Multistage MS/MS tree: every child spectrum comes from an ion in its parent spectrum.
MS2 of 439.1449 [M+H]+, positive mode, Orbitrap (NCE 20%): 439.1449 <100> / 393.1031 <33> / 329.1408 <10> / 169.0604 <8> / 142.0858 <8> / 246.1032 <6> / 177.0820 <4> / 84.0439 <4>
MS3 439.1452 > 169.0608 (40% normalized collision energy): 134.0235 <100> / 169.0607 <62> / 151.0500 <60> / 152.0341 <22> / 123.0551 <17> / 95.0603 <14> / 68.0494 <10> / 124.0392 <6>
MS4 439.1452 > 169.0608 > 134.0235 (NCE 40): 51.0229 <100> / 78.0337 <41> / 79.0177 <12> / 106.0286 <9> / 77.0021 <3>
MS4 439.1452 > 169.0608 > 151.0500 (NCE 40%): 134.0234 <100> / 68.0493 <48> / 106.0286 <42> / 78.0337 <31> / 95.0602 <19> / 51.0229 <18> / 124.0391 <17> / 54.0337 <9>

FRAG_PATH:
C19H24FN4O5S+ -(C12H15FN2O2S)-> C7H9N2O3+ -(H5NO)-> C7H4NO2+
C19H24FN4O5S+ -(C12H15FN2O2S)-> C7H9N2O3+ -(H2O)-> C7H7N2O2+
Formula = C19H23FN4O5S
Smiles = CCOC(=O)C1=CN(CC(=O)N2CCN(c3ccc(F)cc3)CC2)S(=O)(=O)N=C1C
